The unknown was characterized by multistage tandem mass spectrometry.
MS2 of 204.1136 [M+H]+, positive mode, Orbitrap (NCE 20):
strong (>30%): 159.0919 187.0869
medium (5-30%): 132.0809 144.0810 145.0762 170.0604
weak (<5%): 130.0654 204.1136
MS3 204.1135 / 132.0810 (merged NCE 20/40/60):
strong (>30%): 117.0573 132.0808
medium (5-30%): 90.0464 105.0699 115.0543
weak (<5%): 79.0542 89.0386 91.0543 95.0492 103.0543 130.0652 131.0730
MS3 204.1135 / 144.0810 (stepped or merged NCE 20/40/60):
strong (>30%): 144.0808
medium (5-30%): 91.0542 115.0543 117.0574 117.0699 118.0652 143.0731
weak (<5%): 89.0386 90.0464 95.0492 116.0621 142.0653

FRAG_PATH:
C11H14N3O+, minus C2H4N2O gives C9H10N+
C11H14N3O+, minus CH4N2O gives C10H10N+
1. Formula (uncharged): C11H13N3O
2. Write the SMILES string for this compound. NC(=O)C(N)Cc1c[nH]c2ccccc12
3. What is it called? L-Tryptophanamide
